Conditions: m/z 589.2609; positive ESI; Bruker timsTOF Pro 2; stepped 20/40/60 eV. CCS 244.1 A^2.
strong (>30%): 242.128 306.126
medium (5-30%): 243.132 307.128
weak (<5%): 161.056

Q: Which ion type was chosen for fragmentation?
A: [2M+Na]+
Q: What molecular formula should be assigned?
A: C13H21N3O2S
Q: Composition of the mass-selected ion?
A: C26H42N6NaO4S2+
